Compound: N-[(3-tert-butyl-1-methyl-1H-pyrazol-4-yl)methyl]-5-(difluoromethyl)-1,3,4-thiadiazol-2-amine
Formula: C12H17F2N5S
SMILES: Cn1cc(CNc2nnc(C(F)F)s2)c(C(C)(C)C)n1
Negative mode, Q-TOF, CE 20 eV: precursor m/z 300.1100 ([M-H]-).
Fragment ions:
   ProductMz          int
=========================
     300.110           46
     280.103          100
     260.097            2
     228.125            4
     203.027            5
     202.019            4
     191.130           10
     150.012            3
     148.987            9
Ion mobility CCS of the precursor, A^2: 174.8
